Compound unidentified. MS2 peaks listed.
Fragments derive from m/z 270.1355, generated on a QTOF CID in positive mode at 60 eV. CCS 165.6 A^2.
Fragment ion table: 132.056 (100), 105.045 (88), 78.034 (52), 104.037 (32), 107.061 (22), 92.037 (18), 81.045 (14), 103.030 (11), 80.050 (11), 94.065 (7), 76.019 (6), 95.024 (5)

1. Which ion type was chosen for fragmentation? [M+H]+
2. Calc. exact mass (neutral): 269.1277
3. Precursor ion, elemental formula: C14H16N5O+
4. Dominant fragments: 132.056 C7H6N3+, 107.061 C6H7N2+, 105.045 C6H5N2+, 104.037 C6H4N2+, 103.030 C6H3N2+, 92.037 C5H4N2+, 81.045 C4H5N2+, 78.034 C5H4N+
5. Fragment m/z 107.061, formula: C6H7N2+
6. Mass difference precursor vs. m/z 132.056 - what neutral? C7H10N2O
7. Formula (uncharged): C14H15N5O
8. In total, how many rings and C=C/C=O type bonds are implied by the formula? 10
9. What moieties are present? aniline nitrogen, nitrile, pyridine, pyrazole
10. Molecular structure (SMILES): N#Cc1ccncc1NCC1CCOC1c1cn[nH]c1
11. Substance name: 3-({[(2S,3R)-2-(1H-pyrazol-4-yl)oxolan-3-yl]methyl}amino)pyridine-4-carbonitrile
